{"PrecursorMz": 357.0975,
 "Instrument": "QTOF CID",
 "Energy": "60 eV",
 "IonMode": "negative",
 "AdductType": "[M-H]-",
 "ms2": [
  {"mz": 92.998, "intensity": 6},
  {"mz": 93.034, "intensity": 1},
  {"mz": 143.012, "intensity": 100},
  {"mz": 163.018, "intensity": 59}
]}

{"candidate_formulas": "C15H14F4N4O2 (-1.4 ppm), C13H27O5PS2 (+2.9 ppm), C15H20ClFN4OS (+4.9 ppm), C14H24ClFO5S (+8.6 ppm); 112 CHNOPSFCl formulas within 10 ppm", "formula": "C15H14F4N4O2", "rdbe": "9", "smiles": "O=C(NCC1CCOC1c1ncn[nH]1)c1cccc(C(F)(F)F)c1F", "name": "2-fluoro-N-{[(2S,3S)-2-(1H-1,2,4-triazol-5-yl)oxolan-3-yl]methyl}-3-(trifluoromethyl)benzamide"}
